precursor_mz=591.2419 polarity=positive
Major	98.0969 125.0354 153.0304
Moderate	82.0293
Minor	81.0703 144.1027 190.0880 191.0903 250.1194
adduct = [2M+H]+
neutral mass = 295.1168
formula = C13H17N3O5
precursor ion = C26H35N6O10+
rdbe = 7
groups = carboxylic acid, amide, pyrimidine
smiles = C1CCCC(NC(=O)Cn2ccc(=O)[nH]c2=O)(C(=O)O)C1
instrument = Bruker timsTOF Pro 2
collision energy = 60 eV
ccs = 232.6
